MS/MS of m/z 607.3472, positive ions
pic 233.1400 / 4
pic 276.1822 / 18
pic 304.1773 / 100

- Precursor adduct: [2M+H]+
- Which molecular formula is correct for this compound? C15H21N5O2
- State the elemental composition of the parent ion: C30H43N10O4+
- Fragment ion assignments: 304.1773 C15H22N5O2+; 276.1822 C14H22N5O+; 233.1400 C12H17N4O+
- Output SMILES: Cc1c(-c2cc(CN3CCCNC(=O)C3C)on2)cnn1C
- Instrument: Bruker timsTOF Pro 2
- Which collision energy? 20 eV
- Collision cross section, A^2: 236.0
